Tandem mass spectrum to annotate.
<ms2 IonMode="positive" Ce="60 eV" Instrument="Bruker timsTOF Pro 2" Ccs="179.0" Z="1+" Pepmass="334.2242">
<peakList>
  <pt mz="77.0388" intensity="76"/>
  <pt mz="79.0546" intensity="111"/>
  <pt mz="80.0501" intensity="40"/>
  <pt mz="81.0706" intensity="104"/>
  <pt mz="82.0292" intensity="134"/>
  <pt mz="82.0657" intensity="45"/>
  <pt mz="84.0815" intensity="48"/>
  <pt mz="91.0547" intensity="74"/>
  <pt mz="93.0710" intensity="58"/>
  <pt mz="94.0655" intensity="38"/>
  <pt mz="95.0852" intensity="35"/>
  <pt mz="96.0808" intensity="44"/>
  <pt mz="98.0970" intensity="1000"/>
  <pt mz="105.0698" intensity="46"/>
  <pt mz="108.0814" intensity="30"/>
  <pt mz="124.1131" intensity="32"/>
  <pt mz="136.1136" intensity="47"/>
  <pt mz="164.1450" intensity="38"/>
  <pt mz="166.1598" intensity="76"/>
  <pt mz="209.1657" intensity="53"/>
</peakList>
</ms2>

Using [M+H]+, the arithmetic 334.2242 - 1.0073 gives 333.2169 Da for M.
Formula: C17H27N5O2, +1.3 ppm, RDBE 7 (one of 12 candidates at 10 ppm).
Annotated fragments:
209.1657 C12H21N2O+, loss of C5H7N3O
166.1598 C11H20N+, loss of C6H8N4O2
98.0970 C6H12N+, loss of C11H16N4O2
93.0710 C7H9+, loss of C10H19N5O2
91.0547 C7H7+, loss of C10H21N5O2
82.0292 C4H4NO+, loss of C13H24N4O
81.0706 C6H9+, loss of C11H19N5O2
79.0546 C6H7+, loss of C11H21N5O2
77.0388 C6H5+, loss of C11H23N5O2
Likely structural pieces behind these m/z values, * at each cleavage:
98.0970 *C1CCCCCN1*
82.0292 *CCN(*)C(C)=O
The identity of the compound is C1(C2CCCCCN2C(C)=O)CCN(C(=O)c2cnnn2C)CC1, formula C17H27N5O2.
